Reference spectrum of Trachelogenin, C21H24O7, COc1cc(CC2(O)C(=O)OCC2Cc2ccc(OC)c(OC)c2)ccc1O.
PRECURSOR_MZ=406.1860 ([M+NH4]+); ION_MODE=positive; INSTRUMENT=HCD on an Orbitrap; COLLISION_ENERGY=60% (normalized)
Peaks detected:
# mid (5-30%)
107.049 [C7H7O+] 122.036 [C7H6O2+] 136.052 [C8H8O2+] 149.060 [C9H9O2+] 158.073 [C11H10O+] 172.088 [C12H12O+] 173.060 [C11H9O2+] 174.068 [C11H10O2+] 188.083 [C12H12O2+] 189.091 [C12H13O2+]
# high (>30%)
137.060 [C8H9O2+] 151.075 [C9H11O2+]
